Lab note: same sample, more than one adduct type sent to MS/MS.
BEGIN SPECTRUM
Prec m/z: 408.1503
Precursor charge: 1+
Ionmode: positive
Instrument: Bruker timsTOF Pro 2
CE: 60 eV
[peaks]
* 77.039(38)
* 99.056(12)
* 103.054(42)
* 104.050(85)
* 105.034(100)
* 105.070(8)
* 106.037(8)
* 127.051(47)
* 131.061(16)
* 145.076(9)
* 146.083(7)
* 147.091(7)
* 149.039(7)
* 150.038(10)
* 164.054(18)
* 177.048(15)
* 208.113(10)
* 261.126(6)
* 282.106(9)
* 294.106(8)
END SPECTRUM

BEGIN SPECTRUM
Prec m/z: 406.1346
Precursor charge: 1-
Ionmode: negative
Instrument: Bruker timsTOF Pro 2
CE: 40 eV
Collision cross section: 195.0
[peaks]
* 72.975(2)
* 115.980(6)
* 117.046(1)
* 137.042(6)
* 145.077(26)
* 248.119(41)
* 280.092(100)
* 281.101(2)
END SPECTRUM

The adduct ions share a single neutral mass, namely 407.1430 from 408.1503 as [M+H]+, 407.1419 from 406.1346 as [M-H]-.
Formula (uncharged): C21H21N5O2S. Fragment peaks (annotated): from the [M+H]+ precursor, 282.106 C16H16N3S+; 127.051 C5H7N2O2+; 103.054 C8H7+; 99.056 C4H7N2O+; 77.039 C6H5+. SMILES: Cc1ccc(-n2c(SCC(=O)N3CCNC3=O)nnc2-c2ccccc2)cc1C.
